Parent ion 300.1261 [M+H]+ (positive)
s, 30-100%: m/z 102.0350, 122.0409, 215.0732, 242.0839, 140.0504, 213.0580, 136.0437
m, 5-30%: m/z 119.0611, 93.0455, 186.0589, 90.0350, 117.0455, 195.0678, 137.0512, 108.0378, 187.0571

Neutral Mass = 299.1182
Candidate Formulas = C12H15F2N5O2 (-1.9 ppm), C15H14FN5O (+2.0 ppm), C15H22FNS2 (+3.5 ppm), C15H17N5S (-5.5 ppm); 30 CHNOPSFCl formulas within 10 ppm
Formula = C15H14FN5O
Groups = alcohol, benzene ring, aryl fluoride
Smiles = c1cccc(-c2nnc3ccc(N4CC(CO)C4)nn23)c1F
Instrument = Bruker timsTOF Pro 2
Collision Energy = 60 eV
Ccs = 165.9
